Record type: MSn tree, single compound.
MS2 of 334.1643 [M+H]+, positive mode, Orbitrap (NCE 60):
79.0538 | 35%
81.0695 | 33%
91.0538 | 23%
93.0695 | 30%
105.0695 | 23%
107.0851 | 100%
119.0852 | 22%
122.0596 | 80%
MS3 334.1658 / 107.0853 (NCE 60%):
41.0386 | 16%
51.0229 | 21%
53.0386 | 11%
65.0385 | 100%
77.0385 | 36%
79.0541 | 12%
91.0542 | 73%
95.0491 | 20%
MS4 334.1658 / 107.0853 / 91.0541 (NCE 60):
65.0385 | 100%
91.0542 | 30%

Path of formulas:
C18H24NO5+, minus C10H13NO5 gives C8H11+, minus CH4 gives C7H7+
Question: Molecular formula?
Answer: C18H23NO5
Question: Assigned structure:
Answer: C12(CCOC(C)(C)C1)OC(=O)CC2C(=O)Nc1ccc(OC)cc1
